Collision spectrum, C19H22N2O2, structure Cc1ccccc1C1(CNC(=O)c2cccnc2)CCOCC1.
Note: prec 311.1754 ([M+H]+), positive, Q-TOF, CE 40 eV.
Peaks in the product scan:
m/e: 78.034 79.042 80.049 105.071 106.029 108.045 117.071 123.056 131.086 143.086 145.102
int: 349 801 196 804 999 239 151 830 121 216 122
ann: [C5H4N+] [C5H5N+] [C5H6N+] [C8H9+] [C6H4NO+] [C6H6NO+] [C9H9+] [C6H7N2O+] [C10H11+] [C11H11+] [C11H13+]
CCS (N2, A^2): 180.6
